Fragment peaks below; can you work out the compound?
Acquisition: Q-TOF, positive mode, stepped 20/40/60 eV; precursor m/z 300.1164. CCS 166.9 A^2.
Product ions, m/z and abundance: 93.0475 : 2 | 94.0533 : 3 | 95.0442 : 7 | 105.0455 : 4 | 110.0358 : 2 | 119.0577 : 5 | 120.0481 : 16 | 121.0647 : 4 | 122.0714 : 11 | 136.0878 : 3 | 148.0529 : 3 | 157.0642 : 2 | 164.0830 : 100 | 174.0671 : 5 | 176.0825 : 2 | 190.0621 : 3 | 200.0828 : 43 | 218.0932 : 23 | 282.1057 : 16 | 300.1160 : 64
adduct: [M+H]+
formula: C13H15F2N3O3
smiles: Cc1ccc(-c2cc(NC(=O)CCOCC(F)F)[nH]n2)o1
